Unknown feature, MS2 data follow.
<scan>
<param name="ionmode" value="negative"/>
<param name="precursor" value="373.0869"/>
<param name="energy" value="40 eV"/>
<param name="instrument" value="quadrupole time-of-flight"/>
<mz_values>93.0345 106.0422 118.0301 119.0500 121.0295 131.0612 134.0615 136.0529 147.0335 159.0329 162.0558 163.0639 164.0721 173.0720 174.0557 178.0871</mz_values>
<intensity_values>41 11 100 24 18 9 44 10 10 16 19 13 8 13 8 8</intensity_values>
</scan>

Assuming [M-H]-, what neutral mass results? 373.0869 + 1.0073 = 374.0942 Da.
My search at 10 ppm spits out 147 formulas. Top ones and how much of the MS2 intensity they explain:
C11H18N8O3S2 -0.4 ppm, 100%
C16H12F2N6O3 +0.8 ppm, 100%
C18H18N2O5S +1.4 ppm, 100%
C21H15ClN4O +2.0 ppm, 100%
C13H13F3N6O4 -2.3 ppm, 100%
Coverage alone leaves C18H18N2O5S and C11H18N8O3S2 tied. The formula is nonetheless C18H18N2O5S (+1.4 ppm, RDBE 11).
Peak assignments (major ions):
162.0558 C9H8NO2-, loss of C9H9NO3S
134.0615 C8H8NO-, loss of C10H9NO4S
119.0500 C8H7O-, loss of C10H10N2O4S
118.0301 C7H4NO-, loss of C11H13NO4S
93.0345 C6H5O-, loss of C12H12N2O4S
Putative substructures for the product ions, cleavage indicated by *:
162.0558 *NC1COc2c(cccc2O*)C1
134.0615 *Cc1noc2ccccc12
119.0500 *Cc1cccc(OC)c1*
118.0301 *c1noc2ccccc12
On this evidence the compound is 1-(1,2-benzoxazol-3-yl)-N-(8-methoxy-3,4-dihydro-2H-1-benzopyran-3-yl)methanesulfonamide (C18H18N2O5S), SMILES COc1cccc2c1OCC(NS(=O)(=O)Cc1noc3ccccc13)C2.
